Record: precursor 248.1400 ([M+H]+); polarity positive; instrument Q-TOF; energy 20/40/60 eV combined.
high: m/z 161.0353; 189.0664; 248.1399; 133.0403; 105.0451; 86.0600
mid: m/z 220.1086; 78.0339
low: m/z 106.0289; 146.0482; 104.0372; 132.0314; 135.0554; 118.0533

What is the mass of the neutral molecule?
247.1321
Formula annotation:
C13H17N3O2
Composition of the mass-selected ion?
C13H18N3O2+
Tentative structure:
CCOc1nc2cc(C(=O)N(C)CC)ccc2[nH]1
